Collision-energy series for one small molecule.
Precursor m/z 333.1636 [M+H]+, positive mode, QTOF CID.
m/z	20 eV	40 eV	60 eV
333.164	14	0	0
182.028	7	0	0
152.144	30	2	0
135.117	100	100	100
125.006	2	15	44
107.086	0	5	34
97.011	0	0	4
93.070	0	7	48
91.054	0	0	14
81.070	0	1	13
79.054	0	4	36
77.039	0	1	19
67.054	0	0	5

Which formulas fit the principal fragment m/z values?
152.144 C10H18N+, 135.117 C10H15+, 125.006 C6H5OS+, 107.086 C8H11+, 93.070 C7H9+, 81.070 C6H9+, 79.054 C6H7+
Which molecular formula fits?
C18H24N2O2S
Library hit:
N-(adamantan-1-yl)-2-[(5-methylthiophen-2-yl)formamido]acetamide
Give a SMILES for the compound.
Cc1ccc(C(=O)NCC(=O)NC23CC4CC(CC(C4)C2)C3)s1
